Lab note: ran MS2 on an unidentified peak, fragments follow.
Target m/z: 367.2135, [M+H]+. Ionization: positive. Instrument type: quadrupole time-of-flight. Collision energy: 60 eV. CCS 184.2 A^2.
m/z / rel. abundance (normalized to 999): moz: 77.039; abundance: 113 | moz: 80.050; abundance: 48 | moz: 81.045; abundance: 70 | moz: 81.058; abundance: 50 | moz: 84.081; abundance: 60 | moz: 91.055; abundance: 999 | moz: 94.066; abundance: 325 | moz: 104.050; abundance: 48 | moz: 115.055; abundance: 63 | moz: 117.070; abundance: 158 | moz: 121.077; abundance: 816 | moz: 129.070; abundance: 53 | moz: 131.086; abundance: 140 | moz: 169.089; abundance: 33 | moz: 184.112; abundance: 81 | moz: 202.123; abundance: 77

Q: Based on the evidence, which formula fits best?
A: C21H26N4O2
Q: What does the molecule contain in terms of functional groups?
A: amide; benzene ring; piperidine; pyrazole
Q: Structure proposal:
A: CC1CCN(C(=O)C(=O)NC2CCc3cn[nH]c3C2)CC1c1ccccc1
